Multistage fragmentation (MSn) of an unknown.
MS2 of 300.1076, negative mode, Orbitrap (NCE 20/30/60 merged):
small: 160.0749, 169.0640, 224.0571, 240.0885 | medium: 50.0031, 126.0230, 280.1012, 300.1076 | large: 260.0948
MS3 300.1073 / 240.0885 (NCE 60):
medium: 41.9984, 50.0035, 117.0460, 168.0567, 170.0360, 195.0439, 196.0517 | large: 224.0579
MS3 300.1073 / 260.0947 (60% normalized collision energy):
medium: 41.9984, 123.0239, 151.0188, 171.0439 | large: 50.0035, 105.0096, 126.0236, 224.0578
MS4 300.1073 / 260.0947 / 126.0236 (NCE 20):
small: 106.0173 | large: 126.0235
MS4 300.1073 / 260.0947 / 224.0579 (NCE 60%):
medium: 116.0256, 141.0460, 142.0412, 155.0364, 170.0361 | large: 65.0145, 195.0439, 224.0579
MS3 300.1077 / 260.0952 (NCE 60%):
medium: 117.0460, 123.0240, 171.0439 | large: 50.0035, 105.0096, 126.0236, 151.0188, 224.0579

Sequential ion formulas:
C12H13F3N5O-, minus F3H3 gives C12H10N5O-
C12H13F3N5O-, minus F2H2 gives C12H11FN5O-, minus CH5F gives C11H6N5O-
ADDUCT	[M-H]-
FORMULA	C12H14F3N5O
SMILES	N(CC(F)(F)F)C(=O)c1cc(-c2c(C)nn(C)c2C)n[nH]1
